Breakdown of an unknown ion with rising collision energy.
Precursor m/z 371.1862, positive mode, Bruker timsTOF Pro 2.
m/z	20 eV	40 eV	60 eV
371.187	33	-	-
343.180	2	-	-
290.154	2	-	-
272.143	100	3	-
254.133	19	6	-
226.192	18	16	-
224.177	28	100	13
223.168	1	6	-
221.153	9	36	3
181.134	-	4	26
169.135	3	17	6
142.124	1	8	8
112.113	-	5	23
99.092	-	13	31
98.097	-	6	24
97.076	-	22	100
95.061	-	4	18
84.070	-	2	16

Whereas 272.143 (C12H22N3O2S+) is the most intense fragment under gentle conditions, 97.076 (C5H9N2+) prevails under harsh ones.
adduct: [M+H]+
formula: C15H26N6O3S
smiles: C1CN(S(=O)(=O)c2cnnn2C)CCN1CC(=O)N1CCCCCC1
